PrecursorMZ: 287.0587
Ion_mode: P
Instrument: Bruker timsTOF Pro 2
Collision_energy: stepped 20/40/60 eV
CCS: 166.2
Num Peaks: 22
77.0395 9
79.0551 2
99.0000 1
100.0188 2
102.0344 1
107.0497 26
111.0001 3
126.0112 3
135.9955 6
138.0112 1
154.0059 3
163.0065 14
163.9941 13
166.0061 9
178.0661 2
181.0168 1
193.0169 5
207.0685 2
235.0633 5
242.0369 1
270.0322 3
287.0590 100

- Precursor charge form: [M+H]+
- Theoretical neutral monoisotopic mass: 286.0509
- Report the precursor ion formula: C15H12ClN2O2+
- Annotated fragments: 193.0169 C9H6ClN2O+; 163.0065 C8H4ClN2+; 107.0497 C7H7O+; 77.0395 C6H5+
- What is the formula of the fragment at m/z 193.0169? C9H6ClN2O+
- Which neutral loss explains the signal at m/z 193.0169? C6H6O
- Diagnostic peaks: 77.0395 = phenyl
- Best-fit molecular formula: C15H11ClN2O2
- How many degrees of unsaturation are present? 11
- Substructures: phenol; benzene ring; pyrimidine; aryl chloride
- Putative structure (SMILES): C(c1cccc(O)c1)c1nc2ccc(Cl)cc2c(=O)[nH]1
- What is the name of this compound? 6-chloro-2-[(3-hydroxyphenyl)methyl]-3,4-dihydroquinazolin-4-one
